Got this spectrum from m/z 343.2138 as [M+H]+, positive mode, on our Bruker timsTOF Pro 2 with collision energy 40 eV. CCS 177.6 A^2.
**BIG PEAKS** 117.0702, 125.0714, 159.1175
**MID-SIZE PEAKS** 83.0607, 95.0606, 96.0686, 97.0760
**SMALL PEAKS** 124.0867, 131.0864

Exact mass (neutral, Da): 342.2056
Formula, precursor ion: C19H27N4O2+
Peak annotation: 159.1175 C12H15+; 125.0714 C6H9N2O+; 117.0702 C9H9+
Fragment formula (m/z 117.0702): C9H9+
Neutral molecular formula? C19H26N4O2
Structure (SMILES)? Cn1cc(C(CO)NC(=O)NC2CCC(C)(C)c3ccccc32)cn1
Library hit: 1-(4,4-dimethyl-1,2,3,4-tetrahydronaphthalen-1-yl)-3-[2-hydroxy-1-(1-methyl-1H-pyrazol-4-yl)ethyl]urea
